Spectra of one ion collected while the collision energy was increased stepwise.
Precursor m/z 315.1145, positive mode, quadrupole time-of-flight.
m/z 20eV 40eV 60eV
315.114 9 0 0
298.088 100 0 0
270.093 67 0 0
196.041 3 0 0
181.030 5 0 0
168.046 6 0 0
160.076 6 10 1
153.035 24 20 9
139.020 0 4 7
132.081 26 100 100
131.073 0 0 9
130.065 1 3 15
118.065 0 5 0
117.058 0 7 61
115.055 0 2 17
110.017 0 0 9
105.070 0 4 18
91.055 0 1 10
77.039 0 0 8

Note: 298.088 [C17H13FNO3+] is the top peak at low CE, replaced by 132.081 [C9H10N+] once the energy is high.
1. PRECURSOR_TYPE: [M+H]+
2. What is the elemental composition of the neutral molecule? C17H15FN2O3
3. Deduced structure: NC(=O)c1c(F)cccc1OCC(=O)N1CCc2ccccc21
